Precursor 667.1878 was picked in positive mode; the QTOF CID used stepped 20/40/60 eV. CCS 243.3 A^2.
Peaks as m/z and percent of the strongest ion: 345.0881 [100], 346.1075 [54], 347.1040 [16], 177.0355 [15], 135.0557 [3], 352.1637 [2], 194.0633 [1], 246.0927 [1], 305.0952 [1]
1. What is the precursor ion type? [2M+Na]+
2. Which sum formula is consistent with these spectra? C15H18N2O4S
3. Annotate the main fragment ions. 345.0881 C15H18N2NaO4S+
4. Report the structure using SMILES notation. N#Cc1ccc(C)c(S(=O)(=O)N2CCCC2CCC(=O)O)c1
5. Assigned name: 3-[1-(5-cyano-2-methylbenzenesulfonyl)pyrrolidin-2-yl]propanoic acid
